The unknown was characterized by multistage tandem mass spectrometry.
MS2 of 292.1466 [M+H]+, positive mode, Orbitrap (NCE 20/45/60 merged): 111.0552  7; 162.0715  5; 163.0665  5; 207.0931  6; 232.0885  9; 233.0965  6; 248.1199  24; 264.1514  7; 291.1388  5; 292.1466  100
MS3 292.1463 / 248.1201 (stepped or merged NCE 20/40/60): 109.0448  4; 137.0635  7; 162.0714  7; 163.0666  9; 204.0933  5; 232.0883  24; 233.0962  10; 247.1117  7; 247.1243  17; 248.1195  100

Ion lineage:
C15H19FN3O2+, minus C2H4O gives C13H15FN3O+
{"formula": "C15H18FN3O2", "smiles": "CC1CC(=O)NN=C1c1ccc(N2CCOCC2)c(F)c1"}
